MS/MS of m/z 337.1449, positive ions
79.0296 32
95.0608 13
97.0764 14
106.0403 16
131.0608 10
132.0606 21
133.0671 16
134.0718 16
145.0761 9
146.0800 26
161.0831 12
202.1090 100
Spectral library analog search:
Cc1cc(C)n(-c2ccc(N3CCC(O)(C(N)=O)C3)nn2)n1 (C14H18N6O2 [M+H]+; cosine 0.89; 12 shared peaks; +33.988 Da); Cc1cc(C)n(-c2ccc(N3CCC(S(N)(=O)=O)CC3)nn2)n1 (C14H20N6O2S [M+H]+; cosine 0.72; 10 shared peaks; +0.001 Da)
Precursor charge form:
[M+H]+
Formulas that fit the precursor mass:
C14H20N6O2S (+2.3 ppm), C22H21FS (+8.4 ppm), C11H22Cl2N8 (+9.4 ppm), C10H22F2N2O8 (+9.5 ppm); 64 CHNOPSFCl formulas within 10 ppm
State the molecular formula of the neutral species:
C14H20N6O2S
Can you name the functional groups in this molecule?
sulfonamide, pyrrolidine, pyrazole
What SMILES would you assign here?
CNS(=O)(=O)C1CCN(c2ccc(-n3nc(C)cc3C)nn2)C1
Compound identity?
1-[6-(3,5-dimethyl-1H-pyrazol-1-yl)pyridazin-3-yl]-N-methylpyrrolidine-3-sulfonamide
MS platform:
Bruker timsTOF Pro 2
Energy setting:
60 eV
CCS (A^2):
182.4
